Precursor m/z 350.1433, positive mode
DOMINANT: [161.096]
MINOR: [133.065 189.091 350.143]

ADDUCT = [M+H]+
NEUTRAL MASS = 349.1348
FORMULA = C18H23NO4S
PRECURSOR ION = C18H24NO4S+
SMILES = COc1ccc(C2(C(=O)N3CC4CCS(=O)(=O)C4C3)CCC2)cc1
INSTRUMENT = Orbitrap ID-X
COLLISION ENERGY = NCE 20%
